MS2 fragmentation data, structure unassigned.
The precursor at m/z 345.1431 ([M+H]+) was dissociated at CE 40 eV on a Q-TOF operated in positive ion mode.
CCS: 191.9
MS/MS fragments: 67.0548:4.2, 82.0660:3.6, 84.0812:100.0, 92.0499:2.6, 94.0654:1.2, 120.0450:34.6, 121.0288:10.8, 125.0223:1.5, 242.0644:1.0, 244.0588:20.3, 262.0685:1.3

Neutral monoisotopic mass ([M+H]+): 345.1431 - 1.0073 = 344.1358 Da
Against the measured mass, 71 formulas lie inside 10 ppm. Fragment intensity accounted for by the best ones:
C16H19F3N2O3 +3.0 ppm, 100%
C14H16N8O3 +3.7 ppm, 100%
C18H20N2O5 -4.1 ppm, 99%
C12H18F2N8S +4.4 ppm, 100%
Fragment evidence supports C16H19F3N2O3 and C14H16N8O3 equally; accepted formula C16H19F3N2O3 at +3.0 ppm with RDBE 7.
Fragment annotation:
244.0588 C11H9F3NO2+, loss of C5H11NO
121.0288 C7H5O2+, loss of C9H15F3N2O
84.0812 C5H10N+, loss of C11H10F3NO3; tetrahydropyridinium (piperidine type)
82.0660 C5H8N+, loss of C11H12F3NO3
67.0548 C5H7+, loss of C11H13F3N2O3
Fragment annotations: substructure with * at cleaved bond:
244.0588 *C(=O)c1ccc(NC(=O)CCC(F)(F)F)cc1
121.0288 *OC(=O)c1ccc(*)cc1
84.0812 *C1CCNCC1
82.0660 *C1CCNCC1
Verdict: C1CNCCC1OC(=O)c1ccc(NC(=O)CCC(F)(F)F)cc1 (formula C16H19F3N2O3).
